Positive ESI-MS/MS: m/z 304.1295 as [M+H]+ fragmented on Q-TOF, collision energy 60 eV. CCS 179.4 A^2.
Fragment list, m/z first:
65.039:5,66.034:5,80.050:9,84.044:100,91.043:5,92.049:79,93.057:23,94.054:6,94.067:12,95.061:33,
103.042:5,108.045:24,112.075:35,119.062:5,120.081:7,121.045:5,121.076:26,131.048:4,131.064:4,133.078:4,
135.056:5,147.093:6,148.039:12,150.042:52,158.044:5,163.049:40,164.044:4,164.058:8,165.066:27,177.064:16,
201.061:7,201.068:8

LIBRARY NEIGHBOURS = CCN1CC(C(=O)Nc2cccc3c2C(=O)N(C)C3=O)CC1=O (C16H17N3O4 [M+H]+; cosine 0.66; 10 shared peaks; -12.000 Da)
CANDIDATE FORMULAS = C15H17N3O4 (+1.0 ppm), C14H20F2NO2P (+7.4 ppm), C11H23ClFNO5 (-8.8 ppm); 37 CHNOPSFCl formulas within 10 ppm
FORMULA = C15H17N3O4
PRECURSOR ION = C15H18N3O4+
GROUPS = amide, lactam, benzene ring
SMILES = CCN1CC(C(=O)Nc2ccc3c(c2)oc(=O)n3C)CC1=O
